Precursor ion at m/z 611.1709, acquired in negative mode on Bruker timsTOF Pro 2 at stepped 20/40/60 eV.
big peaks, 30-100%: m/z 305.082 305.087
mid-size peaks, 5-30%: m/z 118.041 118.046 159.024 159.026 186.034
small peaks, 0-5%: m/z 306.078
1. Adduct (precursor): [2M-H]-
2. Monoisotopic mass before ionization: 306.0899
3. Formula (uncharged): C12H14N6O2S
4. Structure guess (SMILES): CCn1cc(S(=O)(=O)NCc2nnc3ccccn23)cn1
